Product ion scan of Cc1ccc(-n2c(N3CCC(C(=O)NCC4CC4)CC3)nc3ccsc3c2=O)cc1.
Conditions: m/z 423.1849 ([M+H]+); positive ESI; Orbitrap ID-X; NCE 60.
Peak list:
picco 55.054: 4 (C4H7+)
picco 95.990: 3
picco 112.076: 5 (C6H10NO+)
picco 146.060: 11
picco 214.032: 4
picco 241.043: 100 (C13H9N2OS+)
picco 259.054: 3
picco 268.054: 4 (C14H10N3OS+)
picco 270.070: 16 (C14H12N3OS+)
picco 282.070: 6 (C15H12N3OS+)
picco 324.117: 9 (C18H18N3OS+)
picco 352.111: 5 (C19H18N3O2S+)
